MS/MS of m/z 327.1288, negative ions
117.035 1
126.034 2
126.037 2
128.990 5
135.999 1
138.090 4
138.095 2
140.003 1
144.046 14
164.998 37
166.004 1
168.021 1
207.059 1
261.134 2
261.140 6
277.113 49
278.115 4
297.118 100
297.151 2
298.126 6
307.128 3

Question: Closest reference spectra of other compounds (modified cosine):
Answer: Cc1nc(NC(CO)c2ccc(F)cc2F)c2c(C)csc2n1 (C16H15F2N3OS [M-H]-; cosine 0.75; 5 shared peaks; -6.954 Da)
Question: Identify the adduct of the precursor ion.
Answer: [M-H]-
Question: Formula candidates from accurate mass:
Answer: C16H22ClFN2O2 (+2.1 ppm), C14H27ClFO3P (-2.9 ppm), C11H25ClN4O3S (+7.6 ppm), C17H17FN4O2 (+7.7 ppm), C17H25FOS2 (+9.1 ppm); 48 CHNOPSFCl formulas within 10 ppm
Question: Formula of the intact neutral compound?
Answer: C16H22ClFN2O2
Question: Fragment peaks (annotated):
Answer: 298.126 C15H20ClFN2O-; 297.118 C15H19ClFN2O-; 164.998 C8H4ClNO-
Question: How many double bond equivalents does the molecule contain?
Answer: 6
Question: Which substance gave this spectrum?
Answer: N-[1-(3-chloro-2-fluorophenyl)-2-hydroxyethyl]-2-(1-methylpiperidin-4-yl)acetamide
Question: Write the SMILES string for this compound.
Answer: N(C(=O)CC1CCN(C)CC1)C(CO)c1cccc(Cl)c1F
Question: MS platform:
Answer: Bruker timsTOF Pro 2
Question: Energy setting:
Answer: stepped 20/40/60 eV
Question: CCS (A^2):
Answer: 181.8
